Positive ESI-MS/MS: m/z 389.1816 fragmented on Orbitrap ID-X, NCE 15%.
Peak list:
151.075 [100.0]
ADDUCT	[M+H]+
FORMULA	C19H24N4O5
SMILES	COc1ccc(CNC(=O)N2CCC(Oc3nccnc3OC)C2)cc1OC
